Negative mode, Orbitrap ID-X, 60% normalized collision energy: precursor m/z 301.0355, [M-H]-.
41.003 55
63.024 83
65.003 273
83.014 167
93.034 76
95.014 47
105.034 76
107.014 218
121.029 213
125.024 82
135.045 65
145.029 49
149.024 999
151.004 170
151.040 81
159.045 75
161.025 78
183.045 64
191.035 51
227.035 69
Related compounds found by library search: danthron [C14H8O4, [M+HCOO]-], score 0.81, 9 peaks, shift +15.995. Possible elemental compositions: C15H10O7 (+0.4 ppm), C10H17Cl2FN2OS (+1.7 ppm), C13H10ClF3N2O (-2.0 ppm), C9H17ClFN2O2PS (+2.3 ppm); 36 CHNOPSFCl formulas within 5 ppm. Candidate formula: C15H10O7. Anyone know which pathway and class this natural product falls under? Shikimates and Phenylpropanoids; Flavonoids; Aurones. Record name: Bracteatin. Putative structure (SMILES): O=C1C(=Cc2cc(O)c(O)c(O)c2)Oc2cc(O)cc(O)c21.
